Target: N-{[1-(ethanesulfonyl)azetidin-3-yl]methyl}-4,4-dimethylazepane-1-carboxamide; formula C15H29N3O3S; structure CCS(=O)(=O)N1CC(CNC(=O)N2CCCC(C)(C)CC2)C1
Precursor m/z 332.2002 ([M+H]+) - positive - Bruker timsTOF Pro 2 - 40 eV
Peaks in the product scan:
Major (30-100%) at m/z 154.123 [C9H16NO+].
Moderate (5-30%) at m/z 69.070 [C5H9+],84.081 [C5H10N+],98.097 [C6H12N+],109.102 [C8H13+],112.076 [C6H10NO+],112.112 [C7H14N+],332.201 [C15H30N3O3S+].
